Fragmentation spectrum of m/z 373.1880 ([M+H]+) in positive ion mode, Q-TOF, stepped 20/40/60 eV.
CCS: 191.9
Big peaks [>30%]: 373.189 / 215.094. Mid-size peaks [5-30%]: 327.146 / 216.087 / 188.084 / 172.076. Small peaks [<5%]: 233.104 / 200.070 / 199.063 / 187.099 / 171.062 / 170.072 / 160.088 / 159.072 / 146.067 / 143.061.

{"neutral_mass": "372.1798", "precursor_ion": "C19H25N4O4+", "fragments": "327.146 C17H19N4O3+, 233.104 C11H13N4O2+, 215.094 C11H11N4O+, 199.063 C10H7N4O+, 188.084 C10H10N3O+, 187.099 C10H11N4+", "neutral_losses": "C2H6O (ethanol) to 327.146", "formula": "C19H24N4O4", "rdbe": "10", "groups": "ester, amide, pyridine, pyrazole", "smiles": "CCOC(=O)C1CCC(NC(=O)c2cc(C3CC3)nc3c2c(=O)[nH]n3C)C1"}
